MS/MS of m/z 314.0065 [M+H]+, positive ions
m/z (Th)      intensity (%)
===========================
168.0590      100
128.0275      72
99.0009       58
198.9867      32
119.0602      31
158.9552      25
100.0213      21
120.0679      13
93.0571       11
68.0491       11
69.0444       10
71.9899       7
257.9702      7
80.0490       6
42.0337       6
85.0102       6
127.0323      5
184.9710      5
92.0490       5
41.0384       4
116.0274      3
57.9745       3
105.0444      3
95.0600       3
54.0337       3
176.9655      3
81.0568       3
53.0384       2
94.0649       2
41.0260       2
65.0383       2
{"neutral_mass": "312.9997", "formula": "C10H12BrN5S", "smiles": "Cc1nnc(N2CC(Cn3cc(Br)cn3)C2)s1", "name": "2-{3-[(4-bromo-1H-pyrazol-1-yl)methyl]azetidin-1-yl}-5-methyl-1,3,4-thiadiazole", "instrument": "Orbitrap ID-X", "collision_energy": "NCE 60%"}
